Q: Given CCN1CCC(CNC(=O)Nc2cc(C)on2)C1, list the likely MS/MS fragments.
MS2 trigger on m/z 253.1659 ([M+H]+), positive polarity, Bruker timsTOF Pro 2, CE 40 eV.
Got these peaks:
Abundant (above 30% of base peak): m/z 110.097; 155.118
Less abundant (5-30%): m/z 82.065; 84.081; 99.056; 112.112; 125.035
Low abundance (below 5%): m/z 97.089; 127.087; 129.139
Collision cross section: 156.5
